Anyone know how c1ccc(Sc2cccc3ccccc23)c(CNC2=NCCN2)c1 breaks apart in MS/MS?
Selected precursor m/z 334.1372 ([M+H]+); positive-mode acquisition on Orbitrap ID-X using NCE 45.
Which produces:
mz Relative
247.0575 1.00
216.0934 0.36
249.0732 0.18
115.0539 0.10
234.0498 0.06
215.0856 0.05
171.0261 0.04
